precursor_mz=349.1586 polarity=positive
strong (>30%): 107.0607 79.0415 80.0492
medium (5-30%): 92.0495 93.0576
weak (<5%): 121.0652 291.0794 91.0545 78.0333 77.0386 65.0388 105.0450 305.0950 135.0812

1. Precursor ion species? [M+H]+
2. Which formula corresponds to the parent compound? C18H24N2O3S
3. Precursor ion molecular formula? C18H25N2O3S+
4. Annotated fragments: 291.0794 C14H15N2O3S+; 107.0607 C6H7N2+; 93.0576 C6H7N+; 92.0495 C6H6N+; 91.0545 C7H7+; 80.0492 C5H6N+; 79.0415 C5H5N+
5. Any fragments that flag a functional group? 91.0545 = benzyl/tropylium
6. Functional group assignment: sulfonamide, benzene ring, pyridine
7. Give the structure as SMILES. CCCOc1ccc(S(=O)(=O)NCc2cccnc2)cc1C(C)C
8. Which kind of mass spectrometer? Bruker timsTOF Pro 2
9. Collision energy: 60 eV
10. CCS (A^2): 196.3
